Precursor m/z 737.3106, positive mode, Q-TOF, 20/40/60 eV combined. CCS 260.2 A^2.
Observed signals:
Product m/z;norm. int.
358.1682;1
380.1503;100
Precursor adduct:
[2M+Na]+
What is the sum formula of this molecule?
C18H20FN5O2
